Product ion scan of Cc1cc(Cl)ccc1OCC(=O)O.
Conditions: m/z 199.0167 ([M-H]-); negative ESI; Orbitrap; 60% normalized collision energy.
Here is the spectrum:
105.0341 7;
121.0290 10;
141.0107 100
